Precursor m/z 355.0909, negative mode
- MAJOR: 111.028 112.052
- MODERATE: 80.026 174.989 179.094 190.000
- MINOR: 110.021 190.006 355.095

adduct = [M-H]-
formula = C14H20N4O3S2
fragments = 190.000 C6H8NO2S2-; 179.094 C8H11N4O-; 112.052 C4H6N3O-; 111.028 C6H7S-; 80.026 C3H2N3-
groups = methoxy; sulfonamide; thiophene
smiles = COCc1nc2n(n1)CCCC2NS(=O)(=O)c1cc(C)sc1C
instrument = Bruker timsTOF Pro 2
collision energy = 40 eV
ccs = 181.1
